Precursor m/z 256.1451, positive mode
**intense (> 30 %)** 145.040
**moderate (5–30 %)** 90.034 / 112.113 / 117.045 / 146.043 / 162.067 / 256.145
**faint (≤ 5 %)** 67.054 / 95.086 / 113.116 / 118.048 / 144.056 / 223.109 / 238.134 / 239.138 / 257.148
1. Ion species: [M+H]+
2. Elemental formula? C15H17N3O
3. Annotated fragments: 145.040 C8H5N2O+; 117.045 C7H5N2+; 112.113 C7H14N+
4. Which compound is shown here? N-({[1,1'-bi(cyclopropane)]-1-yl}methyl)-1H-pyrrolo[3,2-b]pyridine-3-carboxamide
5. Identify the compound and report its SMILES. O=C(NCC1(C2CC2)CC1)c1c[nH]c2cccnc12
6. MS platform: Bruker timsTOF Pro 2
7. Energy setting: 20/40/60 eV combined
8. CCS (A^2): 159.0
